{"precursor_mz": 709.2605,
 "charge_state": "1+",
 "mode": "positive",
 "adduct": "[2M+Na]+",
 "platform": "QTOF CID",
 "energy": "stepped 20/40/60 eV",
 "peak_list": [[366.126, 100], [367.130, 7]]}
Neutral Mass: 343.1366
Formula: C15H22FN3O3S
